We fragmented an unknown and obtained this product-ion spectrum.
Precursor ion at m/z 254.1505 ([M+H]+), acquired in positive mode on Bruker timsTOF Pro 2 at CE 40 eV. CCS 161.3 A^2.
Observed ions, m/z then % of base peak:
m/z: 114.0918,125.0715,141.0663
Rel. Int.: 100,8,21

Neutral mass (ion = [M+H]+): 254.1505 - 1.0073 = 253.1432 Da.
The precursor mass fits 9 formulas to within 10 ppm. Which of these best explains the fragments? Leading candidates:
C12H19N3O3 +2.3 ppm, 100%
C10H24NO4P -4.2 ppm, 100%
C7H20ClN7O +5.7 ppm, 94%
Tied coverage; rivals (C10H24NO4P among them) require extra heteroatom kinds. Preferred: C12H19N3O3, +2.3 ppm, RDBE 5.
Explaining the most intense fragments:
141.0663 C6H9N2O2+, loss of C6H11NO
125.0715 C6H9N2O+, loss of C6H11NO2
114.0918 C6H12NO+, loss of C6H8N2O2
Rough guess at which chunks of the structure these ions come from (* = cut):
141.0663 *c1cc(=O)n(C)c(=O)n1C
114.0918 *CN1CCOCC1C
Conclusion: 1,3-dimethyl-6-{[(3R)-3-methylmorpholin-4-yl]methyl}-1,2,3,4-tetrahydropyrimidine-2,4-dione, C12H19N3O3, CC1COCCN1Cc1cc(=O)n(C)c(=O)n1C.
